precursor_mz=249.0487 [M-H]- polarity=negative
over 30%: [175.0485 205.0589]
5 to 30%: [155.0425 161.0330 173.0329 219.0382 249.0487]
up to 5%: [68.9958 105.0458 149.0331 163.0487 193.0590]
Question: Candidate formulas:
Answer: C7H14N4O2S2 (+0.6 ppm), C7H11F5N2S (-1.3 ppm), C9H9F3N2O3 (-2.2 ppm), C10H13F2O3P (-4.2 ppm), C11H13ClF2O2 (-4.9 ppm); 12 CHNOPSFCl formulas within 5 ppm
Question: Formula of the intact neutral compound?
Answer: C9H9F3N2O3
Question: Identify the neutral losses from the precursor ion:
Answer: CH2O (formaldehyde) to 219.0382; CO2 (carbon dioxide) to 205.0589
Question: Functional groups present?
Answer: carboxylic acid; pyrazole; trifluoromethyl
Question: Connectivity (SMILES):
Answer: O=C(O)Cn1nc(C(F)(F)F)c2c1CCOC2
Question: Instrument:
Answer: Orbitrap ID-X
Question: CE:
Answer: NCE 20%
